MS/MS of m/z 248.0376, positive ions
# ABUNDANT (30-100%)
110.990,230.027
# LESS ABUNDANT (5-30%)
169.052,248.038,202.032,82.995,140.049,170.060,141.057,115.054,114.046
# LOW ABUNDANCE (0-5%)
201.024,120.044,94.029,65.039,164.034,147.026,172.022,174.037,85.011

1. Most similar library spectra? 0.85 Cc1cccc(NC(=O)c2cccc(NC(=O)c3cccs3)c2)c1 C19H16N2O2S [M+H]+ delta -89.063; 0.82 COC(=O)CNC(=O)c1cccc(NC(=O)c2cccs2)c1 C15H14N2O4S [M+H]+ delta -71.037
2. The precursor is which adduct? [M+H]+
3. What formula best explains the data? C12H9NO3S
4. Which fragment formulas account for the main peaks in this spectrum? 230.027 C12H8NO2S+, 202.032 C11H8NOS+, 201.024 C11H7NOS+, 110.990 C5H3OS+, 82.995 C4H3S+
5. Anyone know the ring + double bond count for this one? 9
6. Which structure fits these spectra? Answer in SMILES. O=C(O)c1cccc(NC(=O)c2cccs2)c1
7. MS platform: Orbitrap ID-X, MSn scans merged into one pseudo-MS2
8. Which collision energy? stepped or merged NCE 20/30/40/60
